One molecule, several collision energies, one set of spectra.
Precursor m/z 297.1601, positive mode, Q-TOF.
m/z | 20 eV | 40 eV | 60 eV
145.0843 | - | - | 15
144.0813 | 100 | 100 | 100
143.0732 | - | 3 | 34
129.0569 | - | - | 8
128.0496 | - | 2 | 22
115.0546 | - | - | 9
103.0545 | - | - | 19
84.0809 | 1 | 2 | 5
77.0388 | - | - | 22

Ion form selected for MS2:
[M+H-NH3]+
Which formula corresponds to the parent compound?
C18H23N3O2
Structure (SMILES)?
Cn1cc(CCC(=O)N2CCCCC2C(N)=O)c2ccccc21
